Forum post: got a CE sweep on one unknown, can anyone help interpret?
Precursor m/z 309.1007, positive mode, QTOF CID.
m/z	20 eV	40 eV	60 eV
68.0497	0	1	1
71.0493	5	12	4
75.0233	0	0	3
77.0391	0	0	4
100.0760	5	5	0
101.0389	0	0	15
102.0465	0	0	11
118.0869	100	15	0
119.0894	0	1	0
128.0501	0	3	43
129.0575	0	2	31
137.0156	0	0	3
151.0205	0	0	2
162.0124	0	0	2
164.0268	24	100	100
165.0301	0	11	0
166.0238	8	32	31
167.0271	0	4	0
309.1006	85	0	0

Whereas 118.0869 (C5H12NO2+) is the most intense fragment under gentle conditions, 164.0268 (C9H7ClN+) prevails under harsh ones.
Adduct	[M+H]+
Fragments	164.0268 C9H7ClN+; 129.0575 C9H7N+; 128.0501 C9H6N+; 118.0869 C5H12NO2+; 101.0389 C8H5+; 71.0493 C4H7O+
Formula	C15H17ClN2O3
Smiles	COCC1(O)CN(C(=O)Cc2c[nH]c3cccc(Cl)c23)C1
